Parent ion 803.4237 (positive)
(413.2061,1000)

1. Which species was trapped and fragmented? [2M+Na]+
2. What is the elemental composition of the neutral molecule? C21H30N2O5
3. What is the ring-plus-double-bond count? 8
4. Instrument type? Bruker timsTOF Pro 2
5. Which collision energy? 20 eV
6. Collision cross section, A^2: 273.2
